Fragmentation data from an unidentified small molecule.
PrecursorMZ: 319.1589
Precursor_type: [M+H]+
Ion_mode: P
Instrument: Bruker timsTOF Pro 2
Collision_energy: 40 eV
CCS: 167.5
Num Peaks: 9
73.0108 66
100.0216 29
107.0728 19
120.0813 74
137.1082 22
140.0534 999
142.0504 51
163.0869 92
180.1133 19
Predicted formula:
C16H22N4OS
Give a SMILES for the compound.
Cc1ccc(CCNC(=O)NC(C)(C)c2ncc(C)s2)cn1
